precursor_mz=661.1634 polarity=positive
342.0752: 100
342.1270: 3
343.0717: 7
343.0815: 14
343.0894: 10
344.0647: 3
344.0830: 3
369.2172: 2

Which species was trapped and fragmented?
[2M+Na]+
So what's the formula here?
C16H17NO4S
MS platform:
Bruker timsTOF Pro 2
Energy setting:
stepped 20/40 eV
Collision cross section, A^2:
239.3
